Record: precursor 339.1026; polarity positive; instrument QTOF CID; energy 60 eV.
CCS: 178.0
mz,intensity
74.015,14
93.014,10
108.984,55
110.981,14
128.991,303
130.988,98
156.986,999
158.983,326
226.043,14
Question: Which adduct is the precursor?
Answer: [M+H]+
Question: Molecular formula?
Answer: C15H16ClFN4O2
Question: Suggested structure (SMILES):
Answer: Cc1nc(CN2CCN(C(=O)c3c(F)cccc3Cl)CC2)no1
